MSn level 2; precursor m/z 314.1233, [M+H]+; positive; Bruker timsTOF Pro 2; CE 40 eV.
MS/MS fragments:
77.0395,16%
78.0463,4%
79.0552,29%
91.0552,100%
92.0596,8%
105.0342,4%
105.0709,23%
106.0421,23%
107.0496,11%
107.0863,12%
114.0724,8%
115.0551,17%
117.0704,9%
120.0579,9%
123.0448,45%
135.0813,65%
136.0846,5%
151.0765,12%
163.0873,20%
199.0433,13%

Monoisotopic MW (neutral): 313.1148
Fragmentation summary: 199.0433 C9H11O3S+; 117.0704 C9H9+; 114.0724 C6H9FN+; 107.0496 C7H7O+
What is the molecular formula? C15H20FNO3S
What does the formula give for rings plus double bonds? 6
Which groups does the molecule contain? sulfonamide; benzene ring; piperidine; pyrrolidine
Best-matching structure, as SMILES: CCOc1ccc(S(=O)(=O)N2CC3C(CF)C3C2)cc1C
